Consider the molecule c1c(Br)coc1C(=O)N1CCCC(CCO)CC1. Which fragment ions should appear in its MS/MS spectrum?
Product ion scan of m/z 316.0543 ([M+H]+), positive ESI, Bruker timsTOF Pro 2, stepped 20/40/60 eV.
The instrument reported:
ms2 = [(81.071, 2, "C6H9+"), (109.102, 9, "C8H13+"), (116.934, 16, "C3H2Br+"), (124.113, 2, "C8H14N+"), (144.929, 5, "C4H2BrO+"), (172.924, 100, "C5H2BrO2+"), (189.951, 3, "C5H5BrNO2+"), (201.950, 4, "C6H5BrNO2+"), (215.966, 2, "C7H7BrNO2+"), (298.044, 5, "C13H17BrNO2+"), (316.055, 75, "C13H19BrNO3+")]
CCS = 163.3
